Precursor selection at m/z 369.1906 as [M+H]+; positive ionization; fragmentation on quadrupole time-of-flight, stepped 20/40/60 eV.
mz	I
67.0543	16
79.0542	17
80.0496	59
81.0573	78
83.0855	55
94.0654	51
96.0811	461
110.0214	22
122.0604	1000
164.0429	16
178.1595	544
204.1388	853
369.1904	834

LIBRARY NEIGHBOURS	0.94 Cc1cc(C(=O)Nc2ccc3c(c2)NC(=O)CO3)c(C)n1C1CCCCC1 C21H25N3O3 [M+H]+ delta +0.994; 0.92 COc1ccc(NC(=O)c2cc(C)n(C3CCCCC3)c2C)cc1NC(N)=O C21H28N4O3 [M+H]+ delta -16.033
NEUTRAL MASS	368.1824
FORMULA	C18H23F3N4O
GROUPS	amide; pyrazole; trifluoromethyl
NAME	1-cyclohexyl-2,5-dimethyl-N-[1-(2,2,2-trifluoroethyl)-1H-pyrazol-4-yl]-1H-pyrrole-3-carboxamide
SMILES	C1CCCC(n2c(C)cc(C(=O)Nc3cnn(CC(F)(F)F)c3)c2C)C1
